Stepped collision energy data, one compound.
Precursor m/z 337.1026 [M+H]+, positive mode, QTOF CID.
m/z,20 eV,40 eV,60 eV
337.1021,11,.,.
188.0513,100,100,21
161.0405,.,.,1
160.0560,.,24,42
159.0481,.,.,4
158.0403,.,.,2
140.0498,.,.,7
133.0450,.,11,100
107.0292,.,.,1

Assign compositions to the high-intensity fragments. 188.0513 C11H7FNO+, 160.0560 C10H7FN+. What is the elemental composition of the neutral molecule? C16H17FN2O3S. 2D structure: CCS(=O)(=O)C1CN(C(=O)c2c[nH]cc2-c2ccc(F)cc2)C1.
